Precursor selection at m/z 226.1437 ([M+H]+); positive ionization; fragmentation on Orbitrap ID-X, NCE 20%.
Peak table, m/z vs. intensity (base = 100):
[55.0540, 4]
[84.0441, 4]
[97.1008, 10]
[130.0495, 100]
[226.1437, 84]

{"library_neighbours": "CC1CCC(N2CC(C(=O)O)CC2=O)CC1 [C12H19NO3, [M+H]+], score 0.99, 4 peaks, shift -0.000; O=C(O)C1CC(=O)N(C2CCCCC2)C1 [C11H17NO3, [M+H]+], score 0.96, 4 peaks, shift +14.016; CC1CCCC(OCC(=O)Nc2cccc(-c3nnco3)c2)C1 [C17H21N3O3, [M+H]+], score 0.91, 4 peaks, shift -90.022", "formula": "C12H19NO3", "fragments": "130.0495 C5H8NO3+, 97.1008 C7H13+, 55.0540 C4H7+", "smiles": "O=C(O)C1CC(=O)N(C2CCCCCC2)C1"}
